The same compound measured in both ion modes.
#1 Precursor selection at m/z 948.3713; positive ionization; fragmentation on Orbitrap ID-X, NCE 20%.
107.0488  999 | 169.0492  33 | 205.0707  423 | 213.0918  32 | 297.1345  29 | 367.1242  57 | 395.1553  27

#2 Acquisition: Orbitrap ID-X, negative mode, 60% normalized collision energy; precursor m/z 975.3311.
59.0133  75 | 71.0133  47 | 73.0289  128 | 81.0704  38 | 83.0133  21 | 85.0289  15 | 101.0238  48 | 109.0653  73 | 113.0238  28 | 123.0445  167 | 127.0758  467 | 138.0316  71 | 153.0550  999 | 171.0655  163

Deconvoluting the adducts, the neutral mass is 930.3375 from 948.3713 as [M+NH4]+, 930.3329 from 975.3311 as [M+HCOO]-.
From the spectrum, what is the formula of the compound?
C42H58O23
Annotate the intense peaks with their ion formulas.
from the [M+NH4]+ precursor, 205.0707 C8H13O6+, 169.0492 C8H9O4+, 107.0488 C7H7O+
What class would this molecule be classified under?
Organic oxygen compounds > Organooxygen compounds
Molecular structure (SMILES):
CC(=O)OCC1OC(OC(CC(=O)OCc2ccc(OC3OC(CO)C(O)C(O)C3O)cc2)(CC(C)C)C(=O)OCc2ccc(OC3OC(CO)C(O)C(O)C3O)cc2)C(O)C(O)C1O
What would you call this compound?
Gymnoside III
